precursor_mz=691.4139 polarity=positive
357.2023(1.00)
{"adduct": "[2M+Na]+", "formula": "C16H26N6O2", "instrument": "Bruker timsTOF Pro 2", "collision_energy": "20/40/60 eV combined", "ccs": "248.0"}
